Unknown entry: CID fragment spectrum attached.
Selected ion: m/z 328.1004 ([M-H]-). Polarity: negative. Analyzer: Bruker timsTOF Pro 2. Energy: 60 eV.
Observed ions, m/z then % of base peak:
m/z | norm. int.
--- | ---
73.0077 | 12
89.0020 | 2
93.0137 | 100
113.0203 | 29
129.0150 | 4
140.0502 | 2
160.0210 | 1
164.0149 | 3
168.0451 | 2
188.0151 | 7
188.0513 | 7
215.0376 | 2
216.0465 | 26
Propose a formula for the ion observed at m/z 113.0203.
C6H3F2-
Neutral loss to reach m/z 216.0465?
C3H9FO3
Formula:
C15H17F2NO5
Unsaturation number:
7
Substructures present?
carboxylic acid, amide, methoxy, benzene ring, pyrrolidine, aryl fluoride
Which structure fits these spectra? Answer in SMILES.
C(=O)(c1c(F)ccc(F)c1OC)N1CCC(COC)(C(=O)O)C1
